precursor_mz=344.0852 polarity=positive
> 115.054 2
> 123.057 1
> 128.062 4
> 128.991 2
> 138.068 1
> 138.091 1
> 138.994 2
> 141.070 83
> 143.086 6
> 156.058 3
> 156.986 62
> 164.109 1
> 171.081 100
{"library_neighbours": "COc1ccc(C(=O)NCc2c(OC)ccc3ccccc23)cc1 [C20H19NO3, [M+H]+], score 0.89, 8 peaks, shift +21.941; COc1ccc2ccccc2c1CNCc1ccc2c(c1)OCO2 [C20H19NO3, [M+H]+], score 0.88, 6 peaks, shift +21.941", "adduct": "[M+H]+", "candidate_formulas": "C19H15ClFNO2 (+1.1 ppm), C11H16ClF6NO2 (+1.6 ppm), C11H13F4N3O5 (-3.5 ppm), C14H18ClN3O3S (+6.4 ppm), C9H19ClN5O5P (-9.6 ppm); 92 CHNOPSFCl formulas within 10 ppm", "formula": "C19H15ClFNO2", "rdbe": "12", "groups": "amide; methoxy; benzene ring; aryl fluoride; aryl chloride", "smiles": "c1(C(=O)NCc2c(OC)ccc3ccccc23)ccc(F)cc1Cl", "instrument": "Bruker timsTOF Pro 2", "collision_energy": "40 eV", "ccs": "183.6"}
